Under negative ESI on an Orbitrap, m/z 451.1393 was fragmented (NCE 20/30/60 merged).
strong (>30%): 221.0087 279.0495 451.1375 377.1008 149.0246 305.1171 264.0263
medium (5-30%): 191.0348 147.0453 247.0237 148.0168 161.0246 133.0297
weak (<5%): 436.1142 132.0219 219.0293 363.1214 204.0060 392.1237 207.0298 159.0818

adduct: [M-H]-
formula: C25H24O8
fragments: 377.1008 C22H17O6-, 279.0495 C13H11O7-, 149.0246 C8H5O3-
class: Organoheterocyclic compounds > Benzopyrans > 1-benzopyrans
smiles: COC(=O)C1(Cc2ccc3c(c2)C=CC(C)(C)O3)OC(=O)C(OC)=C1c1ccc(O)c(O)c1
